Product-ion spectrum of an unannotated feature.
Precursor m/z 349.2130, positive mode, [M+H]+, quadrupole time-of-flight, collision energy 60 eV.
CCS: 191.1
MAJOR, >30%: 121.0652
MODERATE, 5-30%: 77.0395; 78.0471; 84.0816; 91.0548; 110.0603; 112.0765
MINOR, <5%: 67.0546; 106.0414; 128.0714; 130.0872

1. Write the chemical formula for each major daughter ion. 121.0652 C8H9O+, 91.0548 C7H7+, 84.0816 C5H10N+, 78.0471 C6H6+, 77.0395 C6H5+
2. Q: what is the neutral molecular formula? C19H28N2O4
3. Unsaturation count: 7
4. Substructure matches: ester; methoxy; urea; benzene ring; piperidine
5. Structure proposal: COc1ccc(CNC(=O)N2CCC(C(=O)OC(C)(C)C)CC2)cc1
